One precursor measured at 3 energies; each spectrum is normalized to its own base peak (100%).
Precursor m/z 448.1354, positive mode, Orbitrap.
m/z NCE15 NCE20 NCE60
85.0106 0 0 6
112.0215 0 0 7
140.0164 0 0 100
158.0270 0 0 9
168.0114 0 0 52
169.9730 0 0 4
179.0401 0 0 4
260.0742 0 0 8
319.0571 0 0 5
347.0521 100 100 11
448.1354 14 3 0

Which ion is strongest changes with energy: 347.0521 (C16H15N2O3S2+) at the low end, 140.0164 (C6H6NOS+) at the high end.
1. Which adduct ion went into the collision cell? [M+H]+
2. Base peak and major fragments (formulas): 347.0521 C16H15N2O3S2+; 140.0164 C6H6NOS+
3. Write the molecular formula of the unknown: C21H25N3O4S2
4. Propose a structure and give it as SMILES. c1cc(OCC)ccc1-n1c(SCC(=O)NCC2CCCO2)nc2c(c1=O)SCC2
